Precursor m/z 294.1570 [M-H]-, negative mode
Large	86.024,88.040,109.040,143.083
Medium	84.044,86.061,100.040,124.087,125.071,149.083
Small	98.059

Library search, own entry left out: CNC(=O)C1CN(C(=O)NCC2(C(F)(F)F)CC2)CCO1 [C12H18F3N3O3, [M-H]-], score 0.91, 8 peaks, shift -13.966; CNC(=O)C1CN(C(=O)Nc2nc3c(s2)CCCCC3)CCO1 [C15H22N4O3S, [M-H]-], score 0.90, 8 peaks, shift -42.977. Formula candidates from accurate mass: C13H21N5O3 (-0.6 ppm), C13H29NO2S2 (+1.0 ppm), C12H26ClN3O3 (-6.8 ppm), C11H18FN9 (-9.0 ppm); 13 CHNOPSFCl formulas within 10 ppm. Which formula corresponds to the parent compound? C13H21N5O3. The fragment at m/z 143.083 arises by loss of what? C7H9N3O. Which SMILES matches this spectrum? CCc1cc(NC(=O)N2CCOC(C(=O)NC)C2)n(C)n1. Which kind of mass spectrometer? Bruker timsTOF Pro 2. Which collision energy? 40 eV. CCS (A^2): 183.7.
